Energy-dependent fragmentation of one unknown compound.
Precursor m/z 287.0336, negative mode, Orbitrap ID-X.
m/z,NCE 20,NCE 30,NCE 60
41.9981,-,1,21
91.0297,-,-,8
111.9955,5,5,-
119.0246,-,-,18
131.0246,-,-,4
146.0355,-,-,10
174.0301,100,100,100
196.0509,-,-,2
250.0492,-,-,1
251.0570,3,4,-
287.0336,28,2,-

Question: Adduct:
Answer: [M-H]-
Question: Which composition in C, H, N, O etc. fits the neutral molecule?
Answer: C13H9ClN4O2
Question: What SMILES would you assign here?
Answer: O=C(Nc1ccc2[nH]c(=O)[nH]c2c1)c1ccncc1Cl
